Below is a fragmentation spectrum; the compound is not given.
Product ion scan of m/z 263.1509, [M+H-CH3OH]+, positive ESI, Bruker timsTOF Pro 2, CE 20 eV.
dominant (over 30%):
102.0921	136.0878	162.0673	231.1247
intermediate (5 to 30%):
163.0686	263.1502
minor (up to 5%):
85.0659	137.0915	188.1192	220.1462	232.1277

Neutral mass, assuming [M+H-CH3OH]+: 263.1509 + 31.0189 = 294.1698 Da.
Candidates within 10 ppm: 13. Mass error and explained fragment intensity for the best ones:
C11H23FN4O4 -1.7 ppm, 96%
C14H22N4O3 +2.2 ppm, 95%
C12H27N2O4P -3.4 ppm, 96%
Tied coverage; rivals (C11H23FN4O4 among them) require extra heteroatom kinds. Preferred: C14H22N4O3, +2.2 ppm, RDBE 6.
Main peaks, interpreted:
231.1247 C12H15N4O+, loss of methanol (CH4O)
162.0673 C8H8N3O+, loss of C5H11NO
136.0878 C7H10N3+, loss of C6H9NO2
102.0921 C5H12NO+, loss of C8H7N3O
Portions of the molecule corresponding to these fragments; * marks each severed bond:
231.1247 *C(*)C(CC)NC(=O)Nc1ccc(C2CC2)nn1
162.0673 *C(=O)Nc1ccc(C2CC2)nn1
136.0878 *Nc1ccc(C2CC2)nn1
Answer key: 1-(6-cyclopropylpyridazin-3-yl)-3-(1,1-dimethoxybutan-2-yl)urea (C14H22N4O3); SMILES C1CC1c1ccc(NC(=O)NC(CC)C(OC)OC)nn1
